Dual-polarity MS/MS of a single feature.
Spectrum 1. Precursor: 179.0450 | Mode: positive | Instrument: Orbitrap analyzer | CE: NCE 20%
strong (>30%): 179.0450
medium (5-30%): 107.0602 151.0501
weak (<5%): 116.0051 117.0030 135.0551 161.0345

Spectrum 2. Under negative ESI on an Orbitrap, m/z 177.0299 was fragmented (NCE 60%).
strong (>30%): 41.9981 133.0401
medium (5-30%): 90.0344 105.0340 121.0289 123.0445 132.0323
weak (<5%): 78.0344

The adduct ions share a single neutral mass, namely 178.0377 from 179.0450 as [M+H]+; 178.0372 from 177.0299 as [M-H]-.
1. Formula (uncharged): C8H6N2O3
2. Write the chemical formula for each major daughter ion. from the [M+H]+ precursor, 151.0501 C7H7N2O2+; 135.0551 C7H7N2O+; 107.0602 C6H7N2+
3. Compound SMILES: c12ccc(C(=O)O)cc1c(=O)[nH][nH]2
